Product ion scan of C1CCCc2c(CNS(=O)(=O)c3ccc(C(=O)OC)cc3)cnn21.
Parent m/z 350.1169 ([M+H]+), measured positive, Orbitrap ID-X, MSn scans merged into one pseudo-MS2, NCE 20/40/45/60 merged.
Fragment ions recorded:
strong (>30%): 81.045 [C4H5N2+] 107.060 [C6H7N2+] 123.091 [C7H11N2+] 135.092 [C8H11N2+] 350.116 [C16H20N3O4S+]
medium (5-30%): 53.039 [C4H5+] 80.049 163.050
